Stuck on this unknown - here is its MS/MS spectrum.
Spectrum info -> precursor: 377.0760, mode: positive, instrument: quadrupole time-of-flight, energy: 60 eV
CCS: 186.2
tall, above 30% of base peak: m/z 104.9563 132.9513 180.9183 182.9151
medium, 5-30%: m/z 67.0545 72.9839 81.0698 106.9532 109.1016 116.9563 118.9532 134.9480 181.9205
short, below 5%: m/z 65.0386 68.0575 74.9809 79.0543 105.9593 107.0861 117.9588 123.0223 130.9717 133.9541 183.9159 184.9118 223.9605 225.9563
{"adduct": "[M+H]+", "fragments": "180.9183 C4H2ClO2S2+; 123.0223 C2H7N2O2S+; 116.9563 C4H2ClS+; 109.1016 C8H13+; 81.0698 C6H9+; 79.0543 C6H7+; 67.0545 C5H7+; 65.0386 C5H5+", "formula": "C15H21ClN2O3S2", "smiles": "CN(CC(=O)NCCC1=CCCCC1)S(=O)(=O)c1ccc(Cl)s1"}
